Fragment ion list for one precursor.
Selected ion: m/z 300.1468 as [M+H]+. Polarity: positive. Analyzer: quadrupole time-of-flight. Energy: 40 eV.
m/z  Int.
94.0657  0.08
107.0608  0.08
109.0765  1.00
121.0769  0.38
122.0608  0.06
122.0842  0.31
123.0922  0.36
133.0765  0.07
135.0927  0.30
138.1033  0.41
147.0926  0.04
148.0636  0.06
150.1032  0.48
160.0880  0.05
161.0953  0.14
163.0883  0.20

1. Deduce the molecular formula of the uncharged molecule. C15H17N5O2
2. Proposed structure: Cc1c(C2CNCC2c2nc(-c3ccco3)no2)cnn1C
